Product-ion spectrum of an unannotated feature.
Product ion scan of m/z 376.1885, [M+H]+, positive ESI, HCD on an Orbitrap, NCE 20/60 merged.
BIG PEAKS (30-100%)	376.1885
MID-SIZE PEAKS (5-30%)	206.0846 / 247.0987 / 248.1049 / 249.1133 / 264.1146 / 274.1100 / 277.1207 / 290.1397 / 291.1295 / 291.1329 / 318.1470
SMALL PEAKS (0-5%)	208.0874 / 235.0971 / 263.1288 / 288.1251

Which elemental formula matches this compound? C20H21N7O. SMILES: CC1COCCN1c1cc(-c2ccnn2C)c2ccnc(-c3ccn[nH]3)c2n1.
